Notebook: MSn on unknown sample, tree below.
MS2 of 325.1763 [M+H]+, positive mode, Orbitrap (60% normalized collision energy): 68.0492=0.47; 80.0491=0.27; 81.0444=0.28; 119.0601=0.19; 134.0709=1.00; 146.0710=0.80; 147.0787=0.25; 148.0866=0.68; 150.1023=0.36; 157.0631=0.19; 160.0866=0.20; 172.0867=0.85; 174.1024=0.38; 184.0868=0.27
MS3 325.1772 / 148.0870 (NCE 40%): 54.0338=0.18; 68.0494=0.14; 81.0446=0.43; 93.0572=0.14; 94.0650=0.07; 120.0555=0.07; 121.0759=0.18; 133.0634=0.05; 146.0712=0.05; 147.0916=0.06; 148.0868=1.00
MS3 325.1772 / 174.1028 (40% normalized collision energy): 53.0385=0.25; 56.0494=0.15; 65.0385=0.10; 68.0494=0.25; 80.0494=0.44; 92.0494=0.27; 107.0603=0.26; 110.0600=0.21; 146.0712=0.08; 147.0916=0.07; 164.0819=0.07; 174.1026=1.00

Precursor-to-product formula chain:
C17H21N6O+, minus C9H11N3O gives C8H10N3+
C17H21N6O+, minus C7H9N3O gives C10H12N3+
{"formula": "C17H20N6O", "smiles": "Cc1cc(NCC2CCC(c3nc(C4CC4)n[nH]3)O2)c(C#N)cn1"}
